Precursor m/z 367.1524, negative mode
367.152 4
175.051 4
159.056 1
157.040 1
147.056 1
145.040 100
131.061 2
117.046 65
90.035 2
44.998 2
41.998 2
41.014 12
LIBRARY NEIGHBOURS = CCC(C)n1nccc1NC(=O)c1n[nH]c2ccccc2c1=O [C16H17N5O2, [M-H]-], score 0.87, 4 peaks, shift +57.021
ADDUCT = [M-H]-
FORMULA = C18H20N6O3
FRAGMENTS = 175.051 C9H7N2O2-; 145.040 C8H5N2O-; 117.046 C7H5N2-
GROUPS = amide; alcohol; benzene ring; piperazine; imidazole; pyrimidine
SMILES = c1ccc2[nH]c(C(O)C(O)C(=O)N3CCN(c4ncccn4)CC3)nc2c1
INSTRUMENT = Orbitrap ID-X, MSn scans merged into one pseudo-MS2
COLLISION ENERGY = stepped or merged NCE 20/30/40/60
